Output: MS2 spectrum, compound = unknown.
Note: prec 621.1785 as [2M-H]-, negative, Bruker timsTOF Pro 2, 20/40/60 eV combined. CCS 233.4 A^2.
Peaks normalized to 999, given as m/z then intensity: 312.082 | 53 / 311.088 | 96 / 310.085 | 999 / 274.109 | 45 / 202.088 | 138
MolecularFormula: C15H18ClNO4. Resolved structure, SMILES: O1CCC(C(=O)NC(C)C(=O)O)(c2ccccc2Cl)CC1. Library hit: (2R)-2-{[4-(2-chlorophenyl)oxan-4-yl]formamido}propanoic acid.
